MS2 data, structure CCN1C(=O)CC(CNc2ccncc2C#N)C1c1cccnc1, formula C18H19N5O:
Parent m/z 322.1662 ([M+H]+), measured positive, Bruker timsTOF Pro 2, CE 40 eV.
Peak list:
{80.051, 7} "C5H6N+", {105.046, 18} "C6H5N2+", {117.056, 7} "C8H7N+", {118.064, 28} "C8H8N+", {119.073, 6} "C8H9N+", {120.057, 25} "C6H6N3+", {120.082, 6} "C8H10N+", {130.064, 28} "C9H8N+", {132.055, 100} "C7H6N3+", {133.054, 10}, {135.093, 12} "C8H11N2+", {146.062, 29} "C9H8NO+", {149.107, 15} "C9H13N2+", {160.076, 7} "C10H10NO+", {189.099, 5}, {191.115, 36}, {203.115, 6}
CCS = 207.6
